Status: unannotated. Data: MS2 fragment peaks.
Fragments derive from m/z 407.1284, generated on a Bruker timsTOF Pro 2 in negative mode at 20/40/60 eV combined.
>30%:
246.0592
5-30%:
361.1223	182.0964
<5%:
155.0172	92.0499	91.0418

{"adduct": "[M+HCOO]-", "formula": "C18H22N2O4S", "smiles": "Cc1ccc(S(=O)(=O)N(CCC(=O)NCCO)c2ccccc2)cc1"}
